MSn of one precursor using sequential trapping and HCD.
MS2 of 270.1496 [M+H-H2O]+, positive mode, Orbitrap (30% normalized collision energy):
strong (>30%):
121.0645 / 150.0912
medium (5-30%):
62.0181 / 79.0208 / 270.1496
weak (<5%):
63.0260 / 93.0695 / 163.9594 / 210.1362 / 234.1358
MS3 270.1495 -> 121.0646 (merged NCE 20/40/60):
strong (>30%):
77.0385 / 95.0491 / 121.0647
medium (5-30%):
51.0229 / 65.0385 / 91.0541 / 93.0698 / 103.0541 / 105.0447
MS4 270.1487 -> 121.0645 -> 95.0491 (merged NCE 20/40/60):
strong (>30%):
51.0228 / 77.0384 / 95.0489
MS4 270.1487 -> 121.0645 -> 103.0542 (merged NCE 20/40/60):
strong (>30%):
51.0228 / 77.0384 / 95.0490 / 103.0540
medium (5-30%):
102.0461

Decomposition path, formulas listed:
C17H20NO2+ -(C9H11NO)-> C8H9O+ -(C2H2)-> C6H7O+
C17H20NO2+ -(C9H11NO)-> C8H9O+ -(H2O)-> C8H7+
- MolecularFormula: C17H21NO3
- Elucidated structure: CC(NCCc1ccc(O)cc1)C(O)c1ccc(O)cc1
- Can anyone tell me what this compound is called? ritodrine
